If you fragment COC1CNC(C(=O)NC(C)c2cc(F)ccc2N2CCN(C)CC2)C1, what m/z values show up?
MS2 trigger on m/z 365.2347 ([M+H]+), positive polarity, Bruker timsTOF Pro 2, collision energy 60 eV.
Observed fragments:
strong (>30%): 162.072 148.056 163.079 149.064 150.072 178.104 68.051 136.056 70.066 135.049 100.076 164.087 206.122
medium (5-30%): 109.045 205.115 192.107
